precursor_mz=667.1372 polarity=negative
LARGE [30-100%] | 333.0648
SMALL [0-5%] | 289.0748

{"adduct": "[2M-H]-", "formula": "C16H15ClN2O4", "fragments": "333.0648 C16H14ClN2O4-; 289.0748 C15H14ClN2O2-", "groups": "carboxylic acid; amide; benzene ring; pyrrolidine; aryl chloride", "smiles": "CC1(C(=O)O)CCN(C(=O)c2cc(-c3cccc(Cl)c3)no2)C1", "instrument": "Bruker timsTOF Pro 2", "collision_energy": "40 eV", "ccs": "245.8"}
